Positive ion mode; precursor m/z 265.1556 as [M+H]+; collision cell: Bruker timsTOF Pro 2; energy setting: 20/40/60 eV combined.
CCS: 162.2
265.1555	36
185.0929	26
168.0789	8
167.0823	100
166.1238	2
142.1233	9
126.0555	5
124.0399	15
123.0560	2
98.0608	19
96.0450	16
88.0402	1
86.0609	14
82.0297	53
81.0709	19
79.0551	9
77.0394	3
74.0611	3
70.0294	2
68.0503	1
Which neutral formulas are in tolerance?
C11H21FN2O4 (-0.8 ppm), C7H20N8OS (+0.9 ppm), C14H20N2O3 (+3.5 ppm); 12 CHNOPSFCl formulas within 10 ppm
Proposed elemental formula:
C14H20N2O3
Annotate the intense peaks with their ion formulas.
185.0929 C8H13N2O3+, 167.0823 C8H11N2O2+, 82.0297 C4H4NO+
Anyone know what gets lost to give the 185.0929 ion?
C6H8
Translate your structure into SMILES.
Cc1cc(CC(=O)N2CCOCC2C2CCC2)on1
Name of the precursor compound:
1-(3-cyclobutylmorpholin-4-yl)-2-(3-methyl-1,2-oxazol-5-yl)ethan-1-one
